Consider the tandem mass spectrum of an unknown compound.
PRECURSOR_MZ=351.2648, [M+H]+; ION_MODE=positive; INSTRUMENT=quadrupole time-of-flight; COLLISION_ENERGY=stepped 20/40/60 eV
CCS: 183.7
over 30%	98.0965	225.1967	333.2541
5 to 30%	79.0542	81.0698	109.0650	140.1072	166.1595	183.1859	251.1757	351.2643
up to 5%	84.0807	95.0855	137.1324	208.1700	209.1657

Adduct [M+H]+ -> M = 351.2648 - 1.0073 = 350.2575 Da
Against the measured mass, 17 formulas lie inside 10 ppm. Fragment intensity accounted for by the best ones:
C13H34N8OS -0.3 ppm, 92%
C20H34N2O3 +1.7 ppm, 100%
C14H35N6O2P +4.6 ppm, 86%
Scoring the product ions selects C20H34N2O3 (mass error +1.7 ppm, RDBE 5).
Explaining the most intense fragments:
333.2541 C20H33N2O2+, loss of water (H2O)
251.1757 C14H23N2O2+, loss of C6H12O
225.1967 C13H25N2O+, loss of C7H10O2
98.0965 C6H12N+, loss of C14H23NO3
81.0698 C6H9+, loss of C14H26N2O3
Parts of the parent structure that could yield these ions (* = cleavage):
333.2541 *C1(CC(=O)N2CCC(C3CCCCCN3C(C)=O)CC2)CCCC1
251.1757 *C(=O)N1CCC(C2CCCCCN2C(C)=O)CC1
225.1967 *N1CCC(C2CCCCCN2C(C)=O)CC1
98.0965 *C1CCCCCN1*
The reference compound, N1(C(=O)CC2(O)CCCC2)CCC(C2CCCCCN2C(C)=O)CC1, has the formula C20H34N2O3.
